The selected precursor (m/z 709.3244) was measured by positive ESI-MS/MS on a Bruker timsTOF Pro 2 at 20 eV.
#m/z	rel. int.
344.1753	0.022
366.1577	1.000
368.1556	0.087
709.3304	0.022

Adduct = [2M+Na]+
Formula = C14H25N5O3S
